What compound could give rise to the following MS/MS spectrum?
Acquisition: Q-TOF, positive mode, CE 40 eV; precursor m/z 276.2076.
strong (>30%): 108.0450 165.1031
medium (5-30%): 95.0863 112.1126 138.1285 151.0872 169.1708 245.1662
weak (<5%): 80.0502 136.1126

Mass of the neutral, [M+H]+ basis: 276.2076 - 1.0073 = 275.2003 Da
5 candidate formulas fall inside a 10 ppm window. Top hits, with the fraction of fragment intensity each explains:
C16H25N3O +2.0 ppm, 100%
C13H26FN3O2 -2.1 ppm, 20%
C14H30NO2P -4.0 ppm, 11%
C15H30ClNO -4.6 ppm, 3%
C9H22FN9 +7.6 ppm, 15%
Preferred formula C16H25N3O -- +2.0 ppm, RDBE 6, strongest fragment support.
Product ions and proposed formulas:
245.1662 C15H21N2O+, loss of methylamine (CH5N)
169.1708 C10H21N2+, loss of C6H5NO
165.1031 C9H13N2O+, loss of C7H13N
138.1285 C9H16N+, loss of C7H10N2O
108.0450 C6H6NO+, loss of C10H20N2
Rough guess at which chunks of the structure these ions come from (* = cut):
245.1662 *CCN(CC1(*)CCCCC1)C(=O)c1c[nH]cc1C
169.1708 *N1CCN(C)C2(CCCCC2)C1
165.1031 *CCN(C*)C(=O)c1c[nH]cc1C
108.0450 *C(=O)c1c[nH]cc1C
Identified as 1-methyl-4-(4-methyl-1H-pyrrole-3-carbonyl)-1,4-diazaspiro[5.5]undecane (C16H25N3O); SMILES: C(=O)(c1c[nH]cc1C)N1CCN(C)C2(CCCCC2)C1
